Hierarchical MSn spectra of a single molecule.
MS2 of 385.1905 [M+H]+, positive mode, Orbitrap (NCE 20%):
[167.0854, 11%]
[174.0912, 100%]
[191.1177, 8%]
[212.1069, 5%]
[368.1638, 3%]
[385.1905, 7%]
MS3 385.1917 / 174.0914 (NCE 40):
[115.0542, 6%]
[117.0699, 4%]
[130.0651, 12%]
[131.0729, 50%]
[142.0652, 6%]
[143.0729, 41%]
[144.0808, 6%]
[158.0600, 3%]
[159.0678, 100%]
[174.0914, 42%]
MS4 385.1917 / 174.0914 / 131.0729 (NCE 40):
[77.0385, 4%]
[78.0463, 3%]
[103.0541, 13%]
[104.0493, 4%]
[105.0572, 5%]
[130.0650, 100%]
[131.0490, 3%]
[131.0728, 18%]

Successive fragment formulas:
C25H25N2O2+, minus C14H13NO gives C11H12NO+, minus C2H3O gives C9H9N+
Chemical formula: C25H24N2O2. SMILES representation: COc1ccc2[nH]cc(CCNC(=O)C(c3ccccc3)c3ccccc3)c2c1.
